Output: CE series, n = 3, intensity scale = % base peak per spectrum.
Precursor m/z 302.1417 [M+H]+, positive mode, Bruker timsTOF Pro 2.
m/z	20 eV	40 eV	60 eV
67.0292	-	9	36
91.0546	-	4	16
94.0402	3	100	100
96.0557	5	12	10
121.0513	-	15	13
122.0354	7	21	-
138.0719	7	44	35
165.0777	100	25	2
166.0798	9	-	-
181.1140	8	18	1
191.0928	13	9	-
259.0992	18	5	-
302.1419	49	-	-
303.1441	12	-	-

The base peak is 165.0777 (C7H9N4O+) when the collision energy is low and 94.0402 (C4H4N3+) when it is high.
- Major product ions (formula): 259.0992 C13H12FN4O+, 191.0928 C9H11N4O+, 181.1140 C10H14FN2+, 165.0777 C7H9N4O+, 138.0719 C8H9FN+, 122.0354 C5H4N3O+, 121.0513 C5H5N4+, 96.0557 C4H6N3+
- Deduce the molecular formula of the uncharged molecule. C15H16FN5O
- Structure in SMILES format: Nc1nccnc1C(=O)N1CCN(c2ccccc2F)CC1
